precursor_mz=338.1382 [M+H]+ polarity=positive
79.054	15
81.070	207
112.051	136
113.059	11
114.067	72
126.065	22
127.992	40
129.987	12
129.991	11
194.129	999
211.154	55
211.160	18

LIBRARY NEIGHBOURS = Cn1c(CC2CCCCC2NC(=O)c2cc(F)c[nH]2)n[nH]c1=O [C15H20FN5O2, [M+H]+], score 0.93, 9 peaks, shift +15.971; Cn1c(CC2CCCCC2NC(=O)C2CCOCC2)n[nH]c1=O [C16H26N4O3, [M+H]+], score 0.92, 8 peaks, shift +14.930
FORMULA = C15H20ClN5O2
SMILES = c1(Cl)c[nH]c(C(=O)NC2CCCCC2Cc2n[nH]c(=O)n2C)c1
INSTRUMENT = Bruker timsTOF Pro 2
COLLISION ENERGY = 40 eV
CCS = 184.6
